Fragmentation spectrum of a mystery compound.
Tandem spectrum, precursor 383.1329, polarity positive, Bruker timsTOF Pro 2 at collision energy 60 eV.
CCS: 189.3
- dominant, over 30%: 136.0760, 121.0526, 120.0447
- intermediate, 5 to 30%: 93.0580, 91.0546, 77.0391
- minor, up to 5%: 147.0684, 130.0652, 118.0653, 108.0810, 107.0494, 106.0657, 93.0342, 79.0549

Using [M+H]+, the arithmetic 383.1329 - 1.0073 gives 382.1256 Da for M.
Accurate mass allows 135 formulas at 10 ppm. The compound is C17H17F3N4O3 (+0.9 ppm, 10 rings plus double bonds).
Given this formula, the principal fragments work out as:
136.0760 C8H10NO+, loss of C9H8F3N3O2
120.0447 C7H6NO+, loss of C10H12F3N3O2
108.0810 C7H10N+, loss of C10H8F3N3O3
91.0546 C7H7+, loss of C10H11F3N4O3
77.0391 C6H5+, loss of C11H13F3N4O3; phenyl
Likely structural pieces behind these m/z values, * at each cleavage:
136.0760 *CN(*)c1ccccc1OC
120.0447 *N(*)c1ccccc1OC
77.0391 *c1ccccc1*
The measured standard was 1-(2-methoxyphenyl)-5-oxo-N-[1-(2,2,2-trifluoroethyl)-1H-pyrazol-4-yl]pyrrolidine-3-carboxamide (C17H17F3N4O3), SMILES COc1ccccc1N1CC(C(=O)Nc2cnn(CC(F)(F)F)c2)CC1=O.
